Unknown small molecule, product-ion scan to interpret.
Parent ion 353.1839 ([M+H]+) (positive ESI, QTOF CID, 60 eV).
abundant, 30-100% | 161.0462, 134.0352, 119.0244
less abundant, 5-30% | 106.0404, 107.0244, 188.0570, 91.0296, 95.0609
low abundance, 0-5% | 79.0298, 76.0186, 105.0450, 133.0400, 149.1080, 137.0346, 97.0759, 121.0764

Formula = C17H20N8O
Smiles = c1nc(-n2nccn2)ccc1NC(=O)N1CCC(Cc2cnn(C)c2)C1
